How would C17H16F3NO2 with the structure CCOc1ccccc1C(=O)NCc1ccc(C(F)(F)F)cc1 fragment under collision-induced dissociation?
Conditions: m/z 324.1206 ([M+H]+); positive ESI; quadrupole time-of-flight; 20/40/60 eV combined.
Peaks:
{"peaks": [[93.034, 9], [109.045, 16, "C7H6F+"], [121.029, 44, "C7H5O2+"], [121.065, 39], [131.050, 13], [149.061, 100, "C9H9O2+"], [159.042, 35, "C8H6F3+"], [324.121, 18, "C17H17F3NO2+"]]}
CCS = 175.7
